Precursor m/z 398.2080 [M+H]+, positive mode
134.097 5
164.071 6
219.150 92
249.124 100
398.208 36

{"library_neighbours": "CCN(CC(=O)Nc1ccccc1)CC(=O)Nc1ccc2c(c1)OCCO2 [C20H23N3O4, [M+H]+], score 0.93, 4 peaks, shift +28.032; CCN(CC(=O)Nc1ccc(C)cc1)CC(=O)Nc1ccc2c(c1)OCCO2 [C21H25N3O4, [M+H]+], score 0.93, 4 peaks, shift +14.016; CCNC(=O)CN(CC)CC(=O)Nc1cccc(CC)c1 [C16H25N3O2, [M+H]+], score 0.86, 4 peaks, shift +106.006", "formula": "C22H27N3O4", "fragments": "249.124 C13H17N2O3+, 219.150 C13H19N2O+, 164.071 C9H10NO2+, 134.097 C9H12N+", "groups": "amide, tertiary amine, benzene ring", "name": "2-({[(2,3-dihydro-1,4-benzodioxin-6-yl)carbamoyl]methyl}(ethyl)amino)-N-(4-ethylphenyl)acetamide", "smiles": "CCc1ccc(NC(=O)CN(CC)CC(=O)Nc2ccc3c(c2)OCCO3)cc1", "instrument": "Bruker timsTOF Pro 2", "collision_energy": "20 eV", "ccs": "205.6"}
